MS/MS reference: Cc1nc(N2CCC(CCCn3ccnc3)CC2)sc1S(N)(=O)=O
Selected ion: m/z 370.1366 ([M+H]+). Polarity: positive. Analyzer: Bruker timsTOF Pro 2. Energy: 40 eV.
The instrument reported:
- (291.164,100) = C15H23N4S+
- (223.127,63) = C12H19N2S+
- (127.033,16) = C5H7N2S+
- (289.149,12) = C15H21N4S+
- (236.122,6)
- (153.048,3) = C7H9N2S+
- (206.006,3)
- (179.065,3)
CCS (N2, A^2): 176.4
